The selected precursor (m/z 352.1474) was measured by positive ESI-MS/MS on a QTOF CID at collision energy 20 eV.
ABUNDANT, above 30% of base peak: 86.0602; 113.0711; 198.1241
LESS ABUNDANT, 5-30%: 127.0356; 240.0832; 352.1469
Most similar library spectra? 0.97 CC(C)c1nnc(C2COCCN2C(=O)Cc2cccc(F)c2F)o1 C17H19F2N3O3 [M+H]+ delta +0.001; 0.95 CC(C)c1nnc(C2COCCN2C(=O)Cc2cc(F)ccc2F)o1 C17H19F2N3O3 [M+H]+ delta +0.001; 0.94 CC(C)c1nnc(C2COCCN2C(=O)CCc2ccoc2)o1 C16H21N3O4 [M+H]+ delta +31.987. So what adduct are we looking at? [M+H]+. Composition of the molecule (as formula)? C17H19F2N3O3. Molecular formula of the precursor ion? C17H20F2N3O3+. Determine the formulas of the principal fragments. 198.1241 C9H16N3O2+; 113.0711 C5H9N2O+; 86.0602 C4H8NO+. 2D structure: CC(C)c1nnc(C2COCCN2C(=O)Cc2ccc(F)cc2F)o1. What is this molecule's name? 2-(2,4-difluorophenyl)-1-{3-[5-(propan-2-yl)-1,3,4-oxadiazol-2-yl]morpholin-4-yl}ethan-1-one.
